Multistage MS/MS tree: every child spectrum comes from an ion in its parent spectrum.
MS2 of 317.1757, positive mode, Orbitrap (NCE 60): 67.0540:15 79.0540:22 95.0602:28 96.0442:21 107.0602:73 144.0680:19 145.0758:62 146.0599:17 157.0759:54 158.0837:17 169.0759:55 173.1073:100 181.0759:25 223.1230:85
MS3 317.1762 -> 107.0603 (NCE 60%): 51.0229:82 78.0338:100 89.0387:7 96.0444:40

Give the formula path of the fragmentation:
C20H21N4+ -(C14H14N2)-> C6H7N2+
adduct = [M+H]+
formula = C20H20N4
smiles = c1ccc(N2CC3CCN(c4nccc5ccccc45)C3C2)nc1
name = 1-[5-(pyridin-2-yl)-octahydropyrrolo[3,4-b]pyrrol-1-yl]isoquinoline
